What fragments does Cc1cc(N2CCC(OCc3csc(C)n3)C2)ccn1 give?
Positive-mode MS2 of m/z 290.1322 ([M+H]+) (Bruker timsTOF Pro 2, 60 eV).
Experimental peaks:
121.076 100 C7H9N2+
93.058 37 C6H7N+
161.108 29 C10H13N2+
179.118 24 C10H15N2O+
149.108 14 C9H13N2+
70.996 13
107.073 11
92.050 11 C6H6N+
133.078 7 C8H9N2+
112.022 7 C5H6NS+
145.077 7 C9H9N2+
134.097 6 C9H12N+
135.093 6 C8H11N2+
118.065 5 C8H8N+
151.087 5 C8H11N2O+
144.081 5 C10H10N+
